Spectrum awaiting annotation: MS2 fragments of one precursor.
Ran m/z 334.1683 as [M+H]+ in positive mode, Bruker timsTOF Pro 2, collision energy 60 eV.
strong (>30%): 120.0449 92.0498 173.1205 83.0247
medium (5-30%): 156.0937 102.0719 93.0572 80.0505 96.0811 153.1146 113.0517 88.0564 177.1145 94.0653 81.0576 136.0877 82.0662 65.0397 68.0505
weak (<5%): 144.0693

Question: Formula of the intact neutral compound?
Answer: C16H20FN5O2
Question: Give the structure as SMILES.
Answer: Cc1nnc(N2CC(F)CC2CN(C)C(=O)Cc2cccnc2)o1
